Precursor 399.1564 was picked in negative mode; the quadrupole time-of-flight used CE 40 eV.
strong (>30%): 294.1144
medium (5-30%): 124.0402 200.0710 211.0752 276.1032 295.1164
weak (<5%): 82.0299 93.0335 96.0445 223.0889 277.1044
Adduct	[M+HCOO]-
Neutral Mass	354.1580
Candidate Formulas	C20H22N2O4 (+0.7 ppm), C8H22F4N8OS (+2.4 ppm), C19H25F2O2P (+6.1 ppm), C12H27ClN6O2S (-6.4 ppm); 66 CHNOPSFCl formulas within 10 ppm
Formula	C20H22N2O4
Fragments	294.1144 C18H16NO3-, 276.1032 C18H14NO2-, 211.0752 C14H11O2-, 200.0710 C12H10NO2-, 124.0402 C6H6NO2-
Groups	amide; alcohol; benzene ring; piperidine
Smiles	c1cc(Oc2ccccc2)cc(C(=O)N2CCCC(O)(CC(N)=O)C2)c1
